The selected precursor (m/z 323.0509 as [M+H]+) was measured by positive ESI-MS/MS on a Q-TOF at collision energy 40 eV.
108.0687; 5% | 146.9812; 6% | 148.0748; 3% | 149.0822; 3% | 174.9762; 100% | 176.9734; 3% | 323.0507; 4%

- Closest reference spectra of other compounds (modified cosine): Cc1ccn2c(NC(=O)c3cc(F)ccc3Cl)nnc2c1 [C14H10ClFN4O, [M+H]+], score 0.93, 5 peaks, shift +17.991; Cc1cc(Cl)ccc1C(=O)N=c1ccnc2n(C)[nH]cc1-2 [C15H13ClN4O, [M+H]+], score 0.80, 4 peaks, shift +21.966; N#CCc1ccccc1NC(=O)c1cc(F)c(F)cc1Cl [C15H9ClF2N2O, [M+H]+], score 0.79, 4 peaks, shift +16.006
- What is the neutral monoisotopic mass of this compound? 322.0433
- Determine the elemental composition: C14H9ClF2N4O
- Calculated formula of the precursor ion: C14H10ClF2N4O+
- Write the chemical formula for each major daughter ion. 174.9762 C7H2ClF2O+, 146.9812 C6H2ClF2+
- Groups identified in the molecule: amide, benzene ring, pyridine, aryl fluoride, aryl chloride
- Proposed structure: Cc1ccn2c(NC(=O)c3cc(F)c(Cl)cc3F)nnc2c1
